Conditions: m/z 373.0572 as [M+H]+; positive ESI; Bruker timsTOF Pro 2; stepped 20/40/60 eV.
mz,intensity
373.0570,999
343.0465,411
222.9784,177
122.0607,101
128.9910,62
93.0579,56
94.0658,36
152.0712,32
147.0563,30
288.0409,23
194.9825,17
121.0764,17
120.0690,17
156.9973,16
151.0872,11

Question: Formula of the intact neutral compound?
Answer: C16H12ClF3N2O3
Question: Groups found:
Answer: amide, benzene ring, pyridine, trifluoromethyl, aryl chloride
Question: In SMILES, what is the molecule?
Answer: O=C(Nc1cnc2c(c1)COCC2)c1ccc(OC(F)(F)F)c(Cl)c1
